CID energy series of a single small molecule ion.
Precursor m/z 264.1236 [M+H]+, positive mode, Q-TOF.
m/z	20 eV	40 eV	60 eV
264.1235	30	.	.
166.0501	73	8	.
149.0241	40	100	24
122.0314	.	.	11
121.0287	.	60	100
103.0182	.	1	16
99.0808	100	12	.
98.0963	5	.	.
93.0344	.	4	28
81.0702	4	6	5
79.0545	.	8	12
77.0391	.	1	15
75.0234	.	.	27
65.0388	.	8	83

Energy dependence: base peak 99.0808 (C6H11O+) at low CE -> 121.0287 (C7H5O2+) at high CE.
{"fragments": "166.0501 C8H8NO3+; 149.0241 C8H5O3+; 121.0287 C7H5O2+; 103.0182 C7H3O+; 99.0808 C6H11O+; 93.0344 C6H5O+; 79.0545 C6H7+; 77.0391 C6H5+", "formula": "C14H17NO4", "smiles": "CC1(CNC(=O)c2cccc(C(=O)O)c2)CCCO1"}
